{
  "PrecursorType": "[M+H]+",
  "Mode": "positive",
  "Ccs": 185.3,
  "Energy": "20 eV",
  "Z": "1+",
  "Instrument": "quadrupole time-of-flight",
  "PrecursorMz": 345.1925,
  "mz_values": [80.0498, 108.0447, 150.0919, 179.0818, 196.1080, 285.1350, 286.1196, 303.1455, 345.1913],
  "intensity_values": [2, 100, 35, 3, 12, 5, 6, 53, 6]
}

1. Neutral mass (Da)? 344.1848
2. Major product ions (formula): 303.1455 C15H19N4O3+; 286.1196 C15H16N3O3+; 196.1080 C9H14N3O2+; 150.0919 C9H12NO+; 108.0447 C6H6NO+
3. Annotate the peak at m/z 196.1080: C9H14N3O2+
4. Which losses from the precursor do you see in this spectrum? C3H6 (propene) to 303.1455
5. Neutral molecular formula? C18H24N4O3
6. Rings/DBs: 9
7. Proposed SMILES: CC(C)Oc1ncccc1CNC(=O)c1n[nH]c2c1CC(C)OC2C
